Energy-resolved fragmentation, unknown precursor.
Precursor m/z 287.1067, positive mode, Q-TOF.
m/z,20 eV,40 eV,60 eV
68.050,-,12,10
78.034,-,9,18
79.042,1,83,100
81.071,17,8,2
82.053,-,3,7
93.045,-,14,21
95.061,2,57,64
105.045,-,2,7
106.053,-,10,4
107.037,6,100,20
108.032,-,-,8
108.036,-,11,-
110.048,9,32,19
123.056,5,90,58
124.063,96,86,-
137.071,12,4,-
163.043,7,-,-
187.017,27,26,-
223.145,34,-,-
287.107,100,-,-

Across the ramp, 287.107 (C12H19N2O4S+) is the base peak at the low end and 79.042 (C5H5N+) at the high end.
adduct	[M+H]+
formula	C12H18N2O4S
smiles	c1cnc(OC)c(NS(=O)(=O)CC2CCCCO2)c1
